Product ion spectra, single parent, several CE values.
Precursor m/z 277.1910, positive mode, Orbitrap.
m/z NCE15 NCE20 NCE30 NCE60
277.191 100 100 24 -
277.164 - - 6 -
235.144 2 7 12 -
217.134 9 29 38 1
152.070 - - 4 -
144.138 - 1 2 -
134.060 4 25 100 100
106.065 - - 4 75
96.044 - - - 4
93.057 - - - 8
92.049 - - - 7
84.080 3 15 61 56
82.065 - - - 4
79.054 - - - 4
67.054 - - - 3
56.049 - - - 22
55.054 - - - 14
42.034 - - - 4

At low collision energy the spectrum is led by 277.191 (C16H25N2O2+); at high energy, 134.060 (C8H8NO+) takes over.
Ionized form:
[M+H]+
For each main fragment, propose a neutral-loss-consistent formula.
235.144 C13H19N2O2+, 217.134 C13H17N2O+, 134.060 C8H8NO+, 106.065 C7H8N+, 84.080 C5H10N+, 56.049 C3H6N+, 55.054 C4H7+
Suggest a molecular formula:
C16H24N2O2
Structure, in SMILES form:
CC(C)OC1CCN(C(=O)CCc2cccnc2)CC1
